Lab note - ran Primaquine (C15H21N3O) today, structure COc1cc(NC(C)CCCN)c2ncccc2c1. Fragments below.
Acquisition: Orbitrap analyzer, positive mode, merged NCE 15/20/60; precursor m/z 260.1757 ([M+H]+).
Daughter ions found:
>30%: 86.0963, 175.0866, 243.1490
5-30%: 41.0386, 69.0697, 132.0680, 144.0680, 160.0629, 260.1754
<5%: 84.0807, 145.0759, 174.0787, 187.0865, 241.1338
